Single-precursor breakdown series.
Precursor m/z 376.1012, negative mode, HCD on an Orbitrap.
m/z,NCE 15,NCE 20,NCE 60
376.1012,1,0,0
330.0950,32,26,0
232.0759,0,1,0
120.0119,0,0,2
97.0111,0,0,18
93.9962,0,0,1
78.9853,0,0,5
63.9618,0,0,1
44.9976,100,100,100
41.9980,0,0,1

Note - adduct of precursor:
[M+HCOO]-
Note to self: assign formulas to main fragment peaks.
330.0950 C13H20N3O3S2-; 97.0111 C5H5S-
Determine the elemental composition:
C13H21N3O3S2
Annotated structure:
Cc1csc(C(=O)NCCN2CCN(S(C)(=O)=O)CC2)c1
